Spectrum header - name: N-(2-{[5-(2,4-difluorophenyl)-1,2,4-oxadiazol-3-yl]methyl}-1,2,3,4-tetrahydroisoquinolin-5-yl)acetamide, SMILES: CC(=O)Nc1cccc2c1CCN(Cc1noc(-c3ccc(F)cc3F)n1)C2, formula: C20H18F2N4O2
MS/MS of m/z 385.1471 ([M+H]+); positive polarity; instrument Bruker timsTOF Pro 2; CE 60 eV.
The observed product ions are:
# >30%
132.081
# 5-30%
115.055 / 117.058 / 130.066 / 174.092
# <5%
105.071 / 131.073
